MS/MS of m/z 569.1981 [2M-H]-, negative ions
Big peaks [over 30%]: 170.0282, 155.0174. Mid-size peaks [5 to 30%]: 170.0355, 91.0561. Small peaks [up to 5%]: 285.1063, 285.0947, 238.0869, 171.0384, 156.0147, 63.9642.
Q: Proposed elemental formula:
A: C13H19NO4S
Q: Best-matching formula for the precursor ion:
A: C26H37N2O8S2-
Q: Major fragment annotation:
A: 170.0282 C7H8NO2S-, 155.0174 C7H7O2S-, 91.0561 C7H7-
Q: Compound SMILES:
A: C(CC(C)C)(NS(=O)(=O)c1ccc(C)cc1)C(=O)O
Q: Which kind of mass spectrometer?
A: Bruker timsTOF Pro 2
Q: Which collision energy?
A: 60 eV
Q: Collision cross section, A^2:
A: 225.5
